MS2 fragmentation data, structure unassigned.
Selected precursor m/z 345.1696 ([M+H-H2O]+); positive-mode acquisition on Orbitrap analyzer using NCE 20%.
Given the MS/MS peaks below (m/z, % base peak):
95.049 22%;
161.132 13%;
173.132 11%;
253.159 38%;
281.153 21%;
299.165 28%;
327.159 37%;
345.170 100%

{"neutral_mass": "362.1729", "precursor_ion": "C20H25O5+", "formula": "C20H26O6", "rdbe": "8", "np_class": "Terpenoids / Diterpenoids / Colensane and Clerodane diterpenoids", "groups": "lactone, alcohol, furan", "smiles": "CC1CC(O)C23COC(O)C2CCCC3C12CC(c1ccoc1)OC2=O", "name": "Teukotschyn", "reported_from": "Teucrium kotschyanum, Teucrium resupinatum and others"}
